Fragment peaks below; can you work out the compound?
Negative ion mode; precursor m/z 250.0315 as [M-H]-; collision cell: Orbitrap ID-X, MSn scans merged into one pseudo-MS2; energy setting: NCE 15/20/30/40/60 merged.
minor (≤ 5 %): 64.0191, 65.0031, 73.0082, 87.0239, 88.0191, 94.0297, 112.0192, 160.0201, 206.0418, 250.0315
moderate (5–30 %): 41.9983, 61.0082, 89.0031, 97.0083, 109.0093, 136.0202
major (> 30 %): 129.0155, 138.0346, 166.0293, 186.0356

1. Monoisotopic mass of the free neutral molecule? 251.0394
2. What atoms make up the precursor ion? C12H6F2NO3-
3. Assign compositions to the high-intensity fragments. 186.0356 C11H5FNO-, 166.0293 C11H4NO-, 129.0155 C6H3F2O-, 89.0031 C6HO-, 61.0082 C5H-
4. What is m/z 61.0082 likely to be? C5H-
5. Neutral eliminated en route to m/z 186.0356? CHFO2
6. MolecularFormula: C12H7F2NO3
7. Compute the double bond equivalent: 9
8. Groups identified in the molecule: carboxylic acid; benzene ring; pyridine; aryl fluoride
9. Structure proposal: O=C(O)c1ccnc(Oc2ccc(F)cc2F)c1
